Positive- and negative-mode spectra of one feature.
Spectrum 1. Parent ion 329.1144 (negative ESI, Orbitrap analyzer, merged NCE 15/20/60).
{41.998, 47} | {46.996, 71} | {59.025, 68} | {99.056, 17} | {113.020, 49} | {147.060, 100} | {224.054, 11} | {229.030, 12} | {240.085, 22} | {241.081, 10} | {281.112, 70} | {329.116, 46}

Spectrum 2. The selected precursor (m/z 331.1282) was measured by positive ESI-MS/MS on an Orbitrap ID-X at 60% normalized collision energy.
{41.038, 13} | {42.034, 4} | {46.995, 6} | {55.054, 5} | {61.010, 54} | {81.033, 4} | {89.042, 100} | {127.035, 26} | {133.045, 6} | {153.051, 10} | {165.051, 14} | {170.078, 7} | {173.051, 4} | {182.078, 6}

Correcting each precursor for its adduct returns 330.1217 from 329.1144 as [M-H]-; 330.1209 from 331.1282 as [M+H]+.
FORMULA	C15H20F2N2O2S
FRAGMENTS	from the [M+H]+ precursor, 165.051 C10H7F2+, 127.035 C7H5F2+, 89.042 C4H9S+, 61.010 C2H5S+, 41.038 C3H5+
SMILES	CSCC(C)NC(=O)NC1CCOC1c1ccc(F)c(F)c1
